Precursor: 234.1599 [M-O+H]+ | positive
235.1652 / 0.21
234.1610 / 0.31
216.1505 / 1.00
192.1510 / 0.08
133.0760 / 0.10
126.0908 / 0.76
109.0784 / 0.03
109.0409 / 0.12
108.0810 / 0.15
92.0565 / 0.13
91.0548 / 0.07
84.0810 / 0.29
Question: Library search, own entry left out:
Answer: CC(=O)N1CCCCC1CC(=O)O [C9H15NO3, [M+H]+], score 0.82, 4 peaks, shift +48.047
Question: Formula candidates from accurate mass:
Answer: C13H19N3O2 (-0.8 ppm), C11H24NO3P (-7.4 ppm), C12H24ClNO2 (-8.1 ppm); 6 CHNOPSFCl formulas within 10 ppm
Question: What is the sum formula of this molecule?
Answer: C13H19N3O2
Question: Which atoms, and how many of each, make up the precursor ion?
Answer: C13H20N3O+
Question: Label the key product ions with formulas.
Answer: 216.1505 C13H18N3+, 133.0760 C8H9N2+, 126.0908 C7H12NO+, 108.0810 C7H10N+, 84.0810 C5H10N+
Question: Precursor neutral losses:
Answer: H2O (water) to 216.1505
Question: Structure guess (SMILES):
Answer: n1cc(NC(=O)C2CCOC2C(C)C)ccc1N
Question: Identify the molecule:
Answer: N-(6-aminopyridin-3-yl)-2-(propan-2-yl)oxolane-3-carboxamide
Question: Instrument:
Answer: Bruker timsTOF Pro 2
Question: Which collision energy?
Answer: 20/40/60 eV combined
Question: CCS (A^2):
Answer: 150.2
